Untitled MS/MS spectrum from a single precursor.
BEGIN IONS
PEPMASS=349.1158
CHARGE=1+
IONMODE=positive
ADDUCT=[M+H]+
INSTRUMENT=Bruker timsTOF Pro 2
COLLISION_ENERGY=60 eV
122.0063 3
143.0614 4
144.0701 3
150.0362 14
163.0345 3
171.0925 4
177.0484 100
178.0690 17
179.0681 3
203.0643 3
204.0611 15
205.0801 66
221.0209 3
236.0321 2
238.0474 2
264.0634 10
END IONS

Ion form [M+H]+; neutral M computed as 349.1158 - 1.0073 = 348.1085.
Against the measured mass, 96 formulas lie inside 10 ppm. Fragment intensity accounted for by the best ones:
C18H15F3N2O2 -0.1 ppm, 100%
C9H17F4N6O2P -0.4 ppm, 100%
C13H21FN4O2S2 -1.4 ppm, 100%
C16H20N4OS2 +1.9 ppm, 100%
Fragment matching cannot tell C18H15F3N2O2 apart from C16H20N4OS2; the correct formula is C16H20N4OS2 (+1.9 ppm, RDBE 9).
Explained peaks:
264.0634 C12H14N3S2+, loss of C4H7NO
221.0209 C10H9N2S2+, loss of C6H12N2O
Substructure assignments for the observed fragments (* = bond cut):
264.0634 *C(C)Sc1nc(N)c2c3c(sc2n1)CCCC3
221.0209 *Sc1nc(*)c2c3c(sc2n1)CCCC3
In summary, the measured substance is CC(Sc1nc(N)c2c3c(sc2n1)CCCC3)C(=O)NC1CC1, of composition C16H20N4OS2.
